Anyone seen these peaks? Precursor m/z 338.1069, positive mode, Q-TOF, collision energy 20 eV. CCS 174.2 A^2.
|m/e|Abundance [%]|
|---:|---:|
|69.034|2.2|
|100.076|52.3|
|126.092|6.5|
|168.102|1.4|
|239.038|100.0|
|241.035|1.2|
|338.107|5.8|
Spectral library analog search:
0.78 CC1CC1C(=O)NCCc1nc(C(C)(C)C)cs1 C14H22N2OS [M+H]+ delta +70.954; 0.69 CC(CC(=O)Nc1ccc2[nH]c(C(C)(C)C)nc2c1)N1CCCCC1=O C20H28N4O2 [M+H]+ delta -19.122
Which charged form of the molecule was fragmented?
[M+H]+
Which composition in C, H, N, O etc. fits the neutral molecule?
C16H17ClFN3O2
Elemental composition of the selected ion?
C16H18ClFN3O2+
Which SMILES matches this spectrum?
CC(Cc1nc(-c2ccc(F)cc2Cl)no1)N1CCCCC1=O
